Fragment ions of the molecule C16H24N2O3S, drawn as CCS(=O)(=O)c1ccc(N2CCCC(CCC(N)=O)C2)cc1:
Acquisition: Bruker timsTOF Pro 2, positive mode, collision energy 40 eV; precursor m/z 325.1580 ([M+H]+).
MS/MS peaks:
| m/z | rel. int. | ion |
|---|---|---|
| 106.065 | 14 | C7H8N+ |
| 120.081 | 9 | C8H10N+ |
| 171.104 | 19 | C12H13N+ |
| 198.059 | 17 | C9H12NO2S+ |
| 232.156 | 8 | C14H20N2O+ |
| 236.074 | 19 | C12H14NO2S+ |
| 264.106 | 100 | C14H18NO2S+ |
| 266.104 | 8 |  |
Ion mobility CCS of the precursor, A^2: 180.7
